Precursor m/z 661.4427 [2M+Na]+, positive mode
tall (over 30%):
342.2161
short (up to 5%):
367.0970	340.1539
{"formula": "C18H29N3O2", "instrument": "Bruker timsTOF Pro 2", "collision_energy": "stepped 20/40/60 eV", "ccs": "255.4"}
